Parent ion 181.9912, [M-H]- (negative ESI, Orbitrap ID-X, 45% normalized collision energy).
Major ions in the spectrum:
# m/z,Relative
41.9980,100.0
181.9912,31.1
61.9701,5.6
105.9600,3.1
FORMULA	C7H5NO3S
RDBE	6
GROUPS	lactam, sulfonamide, benzene ring
SMILES	O=C1NS(=O)(=O)c2ccccc21
NAME	saccharin
